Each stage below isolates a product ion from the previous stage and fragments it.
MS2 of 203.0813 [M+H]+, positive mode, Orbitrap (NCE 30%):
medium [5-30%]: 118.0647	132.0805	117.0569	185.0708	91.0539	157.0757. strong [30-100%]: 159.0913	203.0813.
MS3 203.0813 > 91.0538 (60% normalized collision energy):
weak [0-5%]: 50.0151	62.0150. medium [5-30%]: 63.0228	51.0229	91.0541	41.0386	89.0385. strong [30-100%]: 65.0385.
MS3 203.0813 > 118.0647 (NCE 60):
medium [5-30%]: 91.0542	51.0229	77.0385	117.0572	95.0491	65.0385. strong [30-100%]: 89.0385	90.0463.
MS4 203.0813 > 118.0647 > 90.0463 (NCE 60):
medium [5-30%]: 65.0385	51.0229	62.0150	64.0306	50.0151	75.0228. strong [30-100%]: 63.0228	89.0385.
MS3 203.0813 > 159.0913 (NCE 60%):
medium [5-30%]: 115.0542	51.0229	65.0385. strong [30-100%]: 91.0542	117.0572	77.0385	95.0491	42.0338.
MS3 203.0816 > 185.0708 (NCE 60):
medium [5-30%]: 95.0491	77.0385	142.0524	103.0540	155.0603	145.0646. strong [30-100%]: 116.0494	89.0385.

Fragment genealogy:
C11H11N2O2+ -(CO2)-> C10H11N2+
C11H11N2O2+ -(H2O)-> C11H9N2O+
{"formula": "C11H10N2O2", "smiles": "Cn1ncc(C(=O)O)c1-c1ccccc1"}
